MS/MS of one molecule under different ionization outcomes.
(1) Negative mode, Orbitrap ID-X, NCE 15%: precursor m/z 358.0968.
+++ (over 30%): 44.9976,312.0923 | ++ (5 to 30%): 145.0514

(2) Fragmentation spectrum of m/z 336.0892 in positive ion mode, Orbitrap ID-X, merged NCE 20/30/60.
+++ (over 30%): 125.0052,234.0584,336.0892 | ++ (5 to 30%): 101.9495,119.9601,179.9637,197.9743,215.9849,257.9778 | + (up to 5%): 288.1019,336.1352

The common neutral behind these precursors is 313.0986 from 358.0968 as [M+HCOO]-, 313.1000 from 336.0892 as [M+Na]+.
Assigned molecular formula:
C15H15N5OS
Assign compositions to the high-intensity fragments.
from the [M+HCOO]- precursor, 312.0923 C15H14N5OS-, 145.0514 C7H5N4-
Connectivity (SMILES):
O=C(Cc1ccsc1)NCCn1ccc(-c2cnccn2)n1
